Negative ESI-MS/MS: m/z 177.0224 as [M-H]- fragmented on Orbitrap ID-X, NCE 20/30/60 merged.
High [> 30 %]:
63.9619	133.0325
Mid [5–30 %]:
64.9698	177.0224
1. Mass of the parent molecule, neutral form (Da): 178.0300
2. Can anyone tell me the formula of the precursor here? C6H9O4S-
3. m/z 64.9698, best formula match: HO2S-
4. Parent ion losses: CO2 (carbon dioxide) to 133.0325
5. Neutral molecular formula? C6H10O4S
6. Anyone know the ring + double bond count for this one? 2
7. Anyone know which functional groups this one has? carboxylic acid, sulfone
8. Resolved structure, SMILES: O=C(O)C1CCCS(=O)(=O)C1
